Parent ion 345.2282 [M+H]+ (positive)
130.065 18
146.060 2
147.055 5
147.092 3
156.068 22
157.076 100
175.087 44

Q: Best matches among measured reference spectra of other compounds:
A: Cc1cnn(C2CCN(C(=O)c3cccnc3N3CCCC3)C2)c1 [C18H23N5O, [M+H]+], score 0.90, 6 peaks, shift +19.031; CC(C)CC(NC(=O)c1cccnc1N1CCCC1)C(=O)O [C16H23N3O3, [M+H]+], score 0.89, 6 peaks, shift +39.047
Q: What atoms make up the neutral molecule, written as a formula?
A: C19H28N4O2
Q: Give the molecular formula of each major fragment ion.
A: 175.087 C10H11N2O+; 157.076 C10H9N2+; 156.068 C10H8N2+
Q: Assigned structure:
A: CC(C)C(=O)NC1CCCN(C(=O)c2cccnc2N2CCCC2)C1
Q: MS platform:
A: Orbitrap ID-X
Q: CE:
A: NCE 60
